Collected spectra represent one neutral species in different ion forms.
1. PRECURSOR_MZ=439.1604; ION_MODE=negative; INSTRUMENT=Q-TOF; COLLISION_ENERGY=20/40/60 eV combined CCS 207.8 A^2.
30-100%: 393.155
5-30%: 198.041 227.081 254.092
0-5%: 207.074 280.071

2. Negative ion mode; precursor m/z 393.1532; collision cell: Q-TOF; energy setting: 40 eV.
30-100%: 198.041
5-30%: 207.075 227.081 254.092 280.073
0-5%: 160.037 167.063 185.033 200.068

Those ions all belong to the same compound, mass 394.1622 from 439.1604 as [M+HCOO]-, 394.1605 from 393.1532 as [M-H]-.
{"formula": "C19H21F3N4O2", "fragments": "from the [M-H]- precursor, 280.073 C13H9F3N3O-; 254.092 C12H11F3N3-; 227.081 C11H10F3N2-", "smiles": "CCc1c(NC(=O)NCC23CC(CO2)C3)cnn1-c1cccc(C(F)(F)F)c1"}
